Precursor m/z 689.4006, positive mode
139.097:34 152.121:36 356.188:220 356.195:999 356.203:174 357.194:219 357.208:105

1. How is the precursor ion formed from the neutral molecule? [2M+Na]+
2. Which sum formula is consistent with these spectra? C18H27N3O3
3. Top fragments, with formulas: 356.195 C18H27N3NaO3+
4. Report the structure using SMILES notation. COc1cccc(CC(NC(C)=O)C(=O)N2CCN(C)CC2C)c1
5. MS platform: Bruker timsTOF Pro 2
6. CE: 60 eV
7. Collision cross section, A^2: 268.9
